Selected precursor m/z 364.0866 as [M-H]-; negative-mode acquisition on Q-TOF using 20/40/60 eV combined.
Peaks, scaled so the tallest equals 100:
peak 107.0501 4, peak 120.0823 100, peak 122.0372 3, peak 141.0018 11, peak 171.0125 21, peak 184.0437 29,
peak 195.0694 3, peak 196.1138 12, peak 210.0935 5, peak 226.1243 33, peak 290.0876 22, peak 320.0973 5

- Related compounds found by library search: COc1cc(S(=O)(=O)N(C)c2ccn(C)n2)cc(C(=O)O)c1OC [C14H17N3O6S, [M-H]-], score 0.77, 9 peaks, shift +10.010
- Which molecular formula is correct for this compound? C17H19NO6S
- Characteristic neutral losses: CO2 (carbon dioxide) to 320.0973
- Groups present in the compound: carboxylic acid; methoxy; aniline nitrogen; sulfonamide; benzene ring
- Predicted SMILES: COc1cc(S(=O)(=O)N(C)c2cccc(C)c2)cc(C(=O)O)c1OC
